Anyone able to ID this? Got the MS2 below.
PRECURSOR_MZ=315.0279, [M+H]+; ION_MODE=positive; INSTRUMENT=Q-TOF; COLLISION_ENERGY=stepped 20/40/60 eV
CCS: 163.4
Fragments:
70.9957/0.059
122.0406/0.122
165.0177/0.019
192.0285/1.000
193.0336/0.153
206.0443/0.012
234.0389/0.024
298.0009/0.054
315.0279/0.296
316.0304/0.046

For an [M+H]+ ion, the uncharged species has mass 315.0279 - 1.0073 = 314.0206 Da.
Taking C12H11FN2O3S2 from the 98 candidates at 10 ppm (+3.5 ppm error, RDBE 8).
Identify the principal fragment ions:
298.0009 C12H9FNO3S2+, loss of ammonia (H3N)
192.0285 C10H7FNS+, loss of C2H5NO3S
Substructures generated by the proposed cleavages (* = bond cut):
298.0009 *C(=O)CS(=O)(=O)Cc1csc(-c2ccc(F)cc2)n1
192.0285 *Cc1csc(-c2ccc(F)cc2)n1
Output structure NC(=O)CS(=O)(=O)Cc1csc(-c2ccc(F)cc2)n1, formula C12H11FN2O3S2.
